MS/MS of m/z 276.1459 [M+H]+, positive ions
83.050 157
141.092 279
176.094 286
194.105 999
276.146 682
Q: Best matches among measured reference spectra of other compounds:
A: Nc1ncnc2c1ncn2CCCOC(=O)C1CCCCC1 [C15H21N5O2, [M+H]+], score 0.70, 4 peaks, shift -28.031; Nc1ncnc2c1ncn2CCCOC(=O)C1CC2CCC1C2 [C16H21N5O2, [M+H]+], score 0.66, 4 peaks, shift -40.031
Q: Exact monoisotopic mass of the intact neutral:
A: 275.1382
Q: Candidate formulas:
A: C13H17N5O2 (+1.4 ppm), C12H22ClN3O2 (-5.2 ppm), C12H21NO6 (+6.3 ppm), C7H19F2N5O4 (-6.9 ppm); 11 CHNOPSFCl formulas within 10 ppm
Q: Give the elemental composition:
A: C13H17N5O2
Q: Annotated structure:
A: CC1CC1C(=O)OCCCn1cnc2c(N)ncnc21
Q: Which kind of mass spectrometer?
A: Bruker timsTOF Pro 2
Q: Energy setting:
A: 20 eV
Q: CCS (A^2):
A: 166.1
